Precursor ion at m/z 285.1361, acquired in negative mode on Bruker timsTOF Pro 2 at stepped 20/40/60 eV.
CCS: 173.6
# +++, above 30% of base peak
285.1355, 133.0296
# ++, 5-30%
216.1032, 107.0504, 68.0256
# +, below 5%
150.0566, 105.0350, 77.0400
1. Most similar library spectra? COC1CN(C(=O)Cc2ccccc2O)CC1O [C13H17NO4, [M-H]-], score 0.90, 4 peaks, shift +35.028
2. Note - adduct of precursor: [M-H]-
3. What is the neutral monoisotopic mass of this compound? 286.1430
4. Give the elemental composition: C15H18N4O2
5. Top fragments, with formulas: 216.1032 C13H14NO2-; 133.0296 C8H5O2-; 107.0504 C7H7O-; 68.0256 C2H2N3-
6. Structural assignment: O=C(Cc1ccccc1O)N1CCCC1Cn1ccnn1
7. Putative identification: 2-(2-hydroxyphenyl)-1-[(2S)-2-[(1H-1,2,3-triazol-1-yl)methyl]pyrrolidin-1-yl]ethan-1-one
